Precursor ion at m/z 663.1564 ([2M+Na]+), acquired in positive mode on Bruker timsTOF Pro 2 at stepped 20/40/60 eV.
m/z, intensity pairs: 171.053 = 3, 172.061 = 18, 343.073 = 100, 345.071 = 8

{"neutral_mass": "320.0831", "formula": "C15H16N2O4S", "precursor_ion": "C30H32N4NaO8S2+", "rdbe": "9", "name": "2-(N-methyl-4-methoxybenzenesulfonamido)benzamide", "smiles": "COc1ccc(S(=O)(=O)N(C)c2ccccc2C(N)=O)cc1"}
